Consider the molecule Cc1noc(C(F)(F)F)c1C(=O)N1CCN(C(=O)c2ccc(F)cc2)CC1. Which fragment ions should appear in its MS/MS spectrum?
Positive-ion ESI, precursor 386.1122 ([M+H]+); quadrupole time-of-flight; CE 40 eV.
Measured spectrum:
strong (>30%): 123.0244 [C7H4FO+]
medium (5-30%): 95.0297 [C6H4F+] 128.0147
weak (<5%): 178.0126
CCS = 186.5
